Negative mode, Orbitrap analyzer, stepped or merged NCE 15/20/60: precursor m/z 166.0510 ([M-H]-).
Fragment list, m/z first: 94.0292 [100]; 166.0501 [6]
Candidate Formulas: C8H9NO3 (+0.2 ppm), C6H11F2NS (+1.5 ppm)
Formula: C8H9NO3
Fragments: 94.0292 C5H4NO-
Groups: carboxylic acid, pyridine
Smiles: O=C(O)CCn1ccccc1=O
Name: 3-(2-oxopyridin-1(2H)-yl)propanoic acid
